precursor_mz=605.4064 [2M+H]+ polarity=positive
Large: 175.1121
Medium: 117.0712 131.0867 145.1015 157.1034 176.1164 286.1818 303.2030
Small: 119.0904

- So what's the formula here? C18H26N2O2
- Interpreted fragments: 286.1818 C18H24NO2+; 175.1121 C12H15O+; 157.1034 C12H13+; 145.1015 C11H13+; 117.0712 C9H9+
- Top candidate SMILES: Cc1ccc(C2(C(=O)N3CCCC(N)C3)CCOCC2)cc1
- Compound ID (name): 1-[4-(4-methylphenyl)oxane-4-carbonyl]piperidin-3-amine
- Instrument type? Bruker timsTOF Pro 2
- Collision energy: 60 eV
- CCS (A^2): 246.4
